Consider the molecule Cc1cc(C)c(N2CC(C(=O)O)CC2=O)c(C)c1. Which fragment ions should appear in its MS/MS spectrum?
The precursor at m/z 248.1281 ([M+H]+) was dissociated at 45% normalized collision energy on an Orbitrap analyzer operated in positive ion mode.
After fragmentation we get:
strong (>30%): 119.085 148.112
medium (5-30%): 135.104
weak (<5%): 91.054 134.096 160.076 202.123 248.128
